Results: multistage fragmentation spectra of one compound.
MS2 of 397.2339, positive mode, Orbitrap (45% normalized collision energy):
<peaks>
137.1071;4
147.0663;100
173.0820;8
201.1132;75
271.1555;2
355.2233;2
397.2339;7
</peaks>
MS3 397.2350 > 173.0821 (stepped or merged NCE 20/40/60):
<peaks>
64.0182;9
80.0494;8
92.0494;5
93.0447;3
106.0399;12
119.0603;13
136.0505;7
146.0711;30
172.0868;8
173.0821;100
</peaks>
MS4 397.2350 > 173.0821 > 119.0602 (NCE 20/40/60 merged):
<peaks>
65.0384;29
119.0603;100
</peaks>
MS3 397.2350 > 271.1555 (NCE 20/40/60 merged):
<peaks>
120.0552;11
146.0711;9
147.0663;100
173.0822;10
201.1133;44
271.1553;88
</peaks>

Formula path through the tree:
C21H29N6O2+ -(C12H20N2O2)-> C9H9N4+ -(C2H2N2)-> C7H7N2+
C21H29N6O2+ -(C6H10N2O)-> C15H19N4O+
- Which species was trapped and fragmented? [M+H]+
- Elemental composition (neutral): C21H28N6O2
- Compound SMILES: CC(=O)N1CCN(CC#CCOC2CCN(c3nccn4nccc34)CC2)CC1
